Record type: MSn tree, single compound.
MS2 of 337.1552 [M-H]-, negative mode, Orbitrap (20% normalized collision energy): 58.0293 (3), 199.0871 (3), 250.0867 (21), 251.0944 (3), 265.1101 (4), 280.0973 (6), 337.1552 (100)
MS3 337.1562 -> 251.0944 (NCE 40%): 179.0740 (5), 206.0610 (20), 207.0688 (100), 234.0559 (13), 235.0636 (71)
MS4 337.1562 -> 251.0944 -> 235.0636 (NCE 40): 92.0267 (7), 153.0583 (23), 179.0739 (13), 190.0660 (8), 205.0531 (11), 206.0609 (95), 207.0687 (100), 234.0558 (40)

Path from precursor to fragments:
C20H21N2O3- -(C4H8NO)-> C16H13NO2- -(CH4)-> C15H9NO2-
FORMULA: C20H22N2O3
SMILES: COc1cccc(C(CNC(C)=O)c2c[nH]c3ccccc23)c1OC
